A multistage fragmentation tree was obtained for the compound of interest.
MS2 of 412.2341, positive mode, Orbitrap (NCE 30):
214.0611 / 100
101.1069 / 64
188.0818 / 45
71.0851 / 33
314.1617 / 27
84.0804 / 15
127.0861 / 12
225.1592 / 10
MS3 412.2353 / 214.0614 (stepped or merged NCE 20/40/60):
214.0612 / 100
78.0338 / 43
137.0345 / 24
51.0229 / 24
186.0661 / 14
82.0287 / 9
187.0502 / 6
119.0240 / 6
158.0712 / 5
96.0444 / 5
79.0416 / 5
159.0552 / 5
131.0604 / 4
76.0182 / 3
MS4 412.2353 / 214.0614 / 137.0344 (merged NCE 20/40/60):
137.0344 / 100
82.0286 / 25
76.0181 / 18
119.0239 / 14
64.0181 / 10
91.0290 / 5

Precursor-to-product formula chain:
C22H30N5O3+, minus C11H22N2O gives C11H8N3O2+, minus C5H3N gives C6H5N2O2+
Q: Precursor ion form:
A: [M+H]+
Q: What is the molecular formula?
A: C22H29N5O3
Q: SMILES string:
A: CCC(CC)C(=O)N1CCC(NC(=O)Nc2ccc(Oc3cccnc3)nc2)CC1
